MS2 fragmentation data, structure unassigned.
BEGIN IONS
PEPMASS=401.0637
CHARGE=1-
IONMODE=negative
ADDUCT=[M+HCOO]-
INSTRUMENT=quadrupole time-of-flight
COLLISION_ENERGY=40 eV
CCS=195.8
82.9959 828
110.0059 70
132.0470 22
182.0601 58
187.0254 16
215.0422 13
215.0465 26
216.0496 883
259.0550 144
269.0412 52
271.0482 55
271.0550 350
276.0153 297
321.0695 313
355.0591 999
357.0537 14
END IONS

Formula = C18H16N2O2S2
Smiles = O=C(NCc1cccs1)c1cccc(C(=O)NCc2cccs2)c1
